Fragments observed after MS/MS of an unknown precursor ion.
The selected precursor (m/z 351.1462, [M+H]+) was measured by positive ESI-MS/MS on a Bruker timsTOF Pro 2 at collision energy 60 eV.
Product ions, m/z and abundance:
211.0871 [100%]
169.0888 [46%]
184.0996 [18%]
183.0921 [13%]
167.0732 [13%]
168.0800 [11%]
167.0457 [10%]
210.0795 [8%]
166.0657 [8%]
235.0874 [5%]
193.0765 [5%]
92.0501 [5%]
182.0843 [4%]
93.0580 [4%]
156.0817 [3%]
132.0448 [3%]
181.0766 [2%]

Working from [M+H]+: M = 351.1462 - 1.0073 = 350.1389 Da.
Only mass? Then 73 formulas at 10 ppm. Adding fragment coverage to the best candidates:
C16H19FN4O4 -0.3 ppm, 96%
C19H18N4O3 +3.0 ppm, 96%
C10H23N8O2PS -3.7 ppm, 98%
C11H22N6O5S +4.8 ppm, 97%
Tie-break: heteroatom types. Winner C19H18N4O3 (+3.0 ppm, RDBE 13); runner-up C10H23N8O2PS needs more element kinds.
Fragment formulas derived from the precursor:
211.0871 C13H11N2O+, loss of C6H8N2O2
210.0795 C13H10N2O+, loss of C6H9N2O2
184.0996 C12H12N2+, loss of C7H7N2O3
183.0921 C12H11N2+, loss of C7H8N2O3
169.0888 C12H11N+, loss of C7H8N3O3
168.0800 C12H10N+, loss of C7H9N3O3
167.0732 C12H9N+, loss of C7H10N3O3
167.0457 C7H7N2O3+, loss of C12H12N2
166.0657 C12H8N+, loss of C7H11N3O3
The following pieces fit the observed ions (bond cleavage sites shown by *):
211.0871 *C(=O)Nc1ccc(Cc2ccncc2)cc1
210.0795 *C(=O)Nc1ccc(Cc2ccncc2)cc1
184.0996 *Nc1ccc(Cc2ccncc2)cc1
183.0921 *Nc1ccc(Cc2ccncc2)cc1
Match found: C19H18N4O3 / Cn1cc(C(=O)Nc2ccc(Cc3ccncc3)cc2)c(=O)n(C)c1=O
